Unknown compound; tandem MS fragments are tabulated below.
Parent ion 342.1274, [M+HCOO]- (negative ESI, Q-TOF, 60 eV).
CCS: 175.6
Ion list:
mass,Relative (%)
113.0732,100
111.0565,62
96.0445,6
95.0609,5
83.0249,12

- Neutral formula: C14H17F2N3O2
- SMILES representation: O=C(CNC(=O)NCCc1cccc(F)c1F)NC1CC1
- Substance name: N-cyclopropyl-2-({[2-(2,3-difluorophenyl)ethyl]carbamoyl}amino)acetamide
